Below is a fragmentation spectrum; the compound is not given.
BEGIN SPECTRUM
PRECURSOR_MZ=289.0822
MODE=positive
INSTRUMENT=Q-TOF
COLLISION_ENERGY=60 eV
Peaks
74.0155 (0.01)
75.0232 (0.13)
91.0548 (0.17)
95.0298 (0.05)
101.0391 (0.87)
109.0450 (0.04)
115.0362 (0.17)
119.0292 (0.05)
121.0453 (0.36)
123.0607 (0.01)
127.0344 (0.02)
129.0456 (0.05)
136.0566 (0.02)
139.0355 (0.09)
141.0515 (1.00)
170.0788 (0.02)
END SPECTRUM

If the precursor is [M+H]+, then M = 289.0822 - 1.0073 = 288.0749 Da.
Taking C12H14F2N2O2S from the 46 candidates at 10 ppm (+1.8 ppm error, RDBE 6).
Fragment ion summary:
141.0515 C8H7F2+, loss of C4H8N2O2S
139.0355 C8H5F2+, loss of C4H10N2O2S
121.0453 C8H6F+, loss of C4H9FN2O2S
119.0292 C8H4F+, loss of C4H11FN2O2S
115.0362 C6H5F2+, loss of C6H10N2O2S
109.0450 C7H6F+, loss of C5H9FN2O2S; fluorobenzyl
101.0391 C8H5+, loss of C4H10F2N2O2S
91.0548 C7H7+, loss of C5H8F2N2O2S; benzyl/tropylium
75.0232 C6H3+, loss of C6H12F2N2O2S
Suggested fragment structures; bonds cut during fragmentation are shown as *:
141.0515 *CCc1cccc(F)c1F
139.0355 *CCc1cccc(F)c1F
115.0362 *c1cccc(F)c1F
Spectrum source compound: NC(=O)CSCC(=O)NCCc1cccc(F)c1F, C12H14F2N2O2S.
